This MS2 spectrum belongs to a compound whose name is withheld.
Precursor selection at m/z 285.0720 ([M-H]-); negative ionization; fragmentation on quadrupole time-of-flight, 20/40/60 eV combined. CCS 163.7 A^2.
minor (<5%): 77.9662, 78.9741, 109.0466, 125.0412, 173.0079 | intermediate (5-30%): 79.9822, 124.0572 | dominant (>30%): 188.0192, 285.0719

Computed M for [M-H]-: 285.0720 + 1.0073 = 286.0793
44 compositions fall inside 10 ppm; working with C12H15FN2O3S (+1.9 ppm; RDBE 6).
Proposed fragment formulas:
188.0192 C7H7FNO2S-, loss of C5H7NO
109.0466 C7H6F-, loss of C5H8N2O3S
79.9822 H2NO2S-, loss of C12H12FNO
78.9741 HNO2S-, loss of C12H13FNO
Putative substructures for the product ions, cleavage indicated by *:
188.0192 *NS(=O)(=O)c1ccc(F)c(C)c1
109.0466 *c1ccc(F)c(C)c1
79.9822 *NS(*)(=O)=O
78.9741 *NS(*)(=O)=O
Answer: 4-fluoro-3-methyl-N-(6-oxopiperidin-3-yl)benzene-1-sulfonamide; C12H15FN2O3S; C1CC(NS(=O)(=O)c2ccc(F)c(C)c2)CNC1=O
